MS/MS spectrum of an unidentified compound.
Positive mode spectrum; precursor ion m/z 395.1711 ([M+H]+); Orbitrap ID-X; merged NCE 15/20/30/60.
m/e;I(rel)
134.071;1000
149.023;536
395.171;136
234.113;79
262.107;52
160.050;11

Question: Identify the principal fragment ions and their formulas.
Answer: 234.113 C13H16NO3+, 149.023 C8H5O3+, 134.071 C7H8N3+
Question: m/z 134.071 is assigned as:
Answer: C7H8N3+
Question: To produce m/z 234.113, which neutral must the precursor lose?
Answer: C8H7N3O
Question: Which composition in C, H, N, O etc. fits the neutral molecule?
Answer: C21H22N4O4
Question: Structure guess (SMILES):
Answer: CCC(C)C(NC(=O)c1ccc2c(c1)OCO2)C(=O)Nc1nc2ccccc2[nH]1
Question: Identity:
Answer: N-(1H-1,3-BENZODIAZOL-2-YL)-2-[(2H-1,3-BENZODIOXOL-5-YL)FORMAMIDO]-3-METHYLPENTANAMIDE
